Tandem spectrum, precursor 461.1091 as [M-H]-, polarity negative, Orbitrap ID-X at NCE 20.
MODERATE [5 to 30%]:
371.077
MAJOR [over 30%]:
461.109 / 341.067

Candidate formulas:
C22H22O11 (+0.4 ppm), C19H23FO12 (-2.1 ppm), C14H20F2N10O2S2 (-3.6 ppm), C15H24F6O7S (+3.6 ppm), C17H21F6N2O4P (+4.5 ppm); 185 CHNOPSFCl formulas within 5 ppm
Molecular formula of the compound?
C22H22O11
How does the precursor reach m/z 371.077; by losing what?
C3H6O3
Natural-product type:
Shikimates and Phenylpropanoids; Flavonoids
Annotated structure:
COc1cc(-c2cc(=O)c3c(O)c(C4OC(CO)C(O)C(O)C4O)c(O)cc3o2)ccc1O
Molecule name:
Isoscoparin
Has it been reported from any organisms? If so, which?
Isatis tinctoria, Gentiana sino-ornata and others
